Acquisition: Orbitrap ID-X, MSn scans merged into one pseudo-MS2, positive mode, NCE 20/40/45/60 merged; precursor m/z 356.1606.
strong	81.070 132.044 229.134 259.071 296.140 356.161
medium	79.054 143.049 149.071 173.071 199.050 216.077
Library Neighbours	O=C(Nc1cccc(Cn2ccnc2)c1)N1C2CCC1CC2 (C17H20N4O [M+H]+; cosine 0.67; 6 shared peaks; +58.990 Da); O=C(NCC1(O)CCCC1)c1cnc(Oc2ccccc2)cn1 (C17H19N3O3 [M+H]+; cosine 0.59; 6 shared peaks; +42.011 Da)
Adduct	[M+H]+
Candidate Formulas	C19H21N3O4 (+0.3 ppm), C12H21N9O2S (-1.6 ppm), C20H17N7 (-3.4 ppm), C14H30ClN3OS2 (+4.1 ppm); 29 CHNOPSFCl formulas within 5 ppm
Formula	C19H21N3O4
Fragments	296.140 C17H18N3O2+; 259.071 C13H11N2O4+; 216.077 C11H10N3O2+; 199.050 C11H7N2O2+; 173.071 C10H9N2O+; 81.070 C6H9+; 79.054 C6H7+
Smiles	c1cc(C(=O)N2C3CCC2CC3)ccc1-n1[nH]c(CC(=O)OC)cc1=O
